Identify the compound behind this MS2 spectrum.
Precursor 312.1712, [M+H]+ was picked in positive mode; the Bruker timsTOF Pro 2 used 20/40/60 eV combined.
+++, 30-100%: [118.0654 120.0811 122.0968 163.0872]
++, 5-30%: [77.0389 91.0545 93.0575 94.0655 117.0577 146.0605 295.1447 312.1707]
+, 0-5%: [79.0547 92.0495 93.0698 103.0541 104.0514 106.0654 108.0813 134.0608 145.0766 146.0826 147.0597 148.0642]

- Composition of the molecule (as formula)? C18H21N3O2
- Any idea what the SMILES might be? CCN(C(=O)CNc1cccc(C(N)=O)c1C)c1ccccc1
